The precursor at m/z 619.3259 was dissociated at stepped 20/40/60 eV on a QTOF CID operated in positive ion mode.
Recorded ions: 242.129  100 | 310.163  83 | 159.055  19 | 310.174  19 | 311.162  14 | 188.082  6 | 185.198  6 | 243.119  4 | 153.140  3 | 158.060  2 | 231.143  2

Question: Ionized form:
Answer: [2M+H]+
Question: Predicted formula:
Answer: C17H19N5O
Question: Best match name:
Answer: 3-(1H-imidazol-1-yl)-1-{5-methylimidazo[1,2-a]pyridine-2-carbonyl}piperidine
Question: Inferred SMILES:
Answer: Cc1cccc2nc(C(=O)N3CCCC(n4ccnc4)C3)cn12
